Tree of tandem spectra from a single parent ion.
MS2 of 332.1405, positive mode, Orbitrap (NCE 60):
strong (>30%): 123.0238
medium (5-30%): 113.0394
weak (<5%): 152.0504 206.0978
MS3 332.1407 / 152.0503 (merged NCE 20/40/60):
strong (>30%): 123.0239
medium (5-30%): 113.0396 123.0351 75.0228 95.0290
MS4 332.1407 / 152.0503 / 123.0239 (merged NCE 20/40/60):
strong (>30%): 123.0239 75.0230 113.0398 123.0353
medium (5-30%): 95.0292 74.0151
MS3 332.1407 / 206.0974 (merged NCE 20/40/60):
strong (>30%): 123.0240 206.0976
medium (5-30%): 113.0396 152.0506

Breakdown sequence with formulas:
C17H19FN3O3+, minus C9H12N2O2 gives C8H7FNO+, minus CH3N gives C7H4FO+
C17H19FN3O3+, minus C5H6N2O2 gives C12H13FNO+
Adduct: [M+H]+. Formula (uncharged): C17H18FN3O3. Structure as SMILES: Cc1cc(NC(=O)C2CCN(C(=O)c3ccccc3F)CC2)no1.
